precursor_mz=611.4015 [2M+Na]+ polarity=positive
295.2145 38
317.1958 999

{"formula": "C15H26N4O2", "precursor_ion": "C30H52N8NaO4+", "fragments": "317.1958 C15H26N4NaO2+", "instrument": "Bruker timsTOF Pro 2", "collision_energy": "20 eV", "ccs": "246.3"}
